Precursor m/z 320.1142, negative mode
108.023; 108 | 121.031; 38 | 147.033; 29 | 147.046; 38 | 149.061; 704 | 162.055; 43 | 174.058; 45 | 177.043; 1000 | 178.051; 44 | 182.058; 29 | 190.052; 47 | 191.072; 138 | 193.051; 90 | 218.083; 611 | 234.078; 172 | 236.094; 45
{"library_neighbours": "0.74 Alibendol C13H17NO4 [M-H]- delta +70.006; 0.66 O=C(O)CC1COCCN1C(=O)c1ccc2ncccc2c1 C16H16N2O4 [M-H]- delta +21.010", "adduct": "[M-H]-", "candidate_formulas": "C16H19NO6 (+0.7 ppm), C12H16ClN9 (-0.8 ppm), C8H22F2N5O2PS (+4.6 ppm), C11H19F4NO5 (+4.8 ppm); 46 CHNOPSFCl formulas within 10 ppm", "formula": "C16H19NO6", "fragments": "234.078 C12H12NO4-; 218.083 C12H12NO3-; 193.051 C10H9O4-; 191.072 C11H11O3-; 190.052 C10H8NO3-; 177.043 C9H7NO3-; 149.061 C9H9O2-; 108.023 C6H4O2-", "smiles": "c12ccc(C(=O)N3CCOCC3CC(=O)O)cc1OCCCO2", "instrument": "Bruker timsTOF Pro 2", "collision_energy": "40 eV", "ccs": "171.9"}
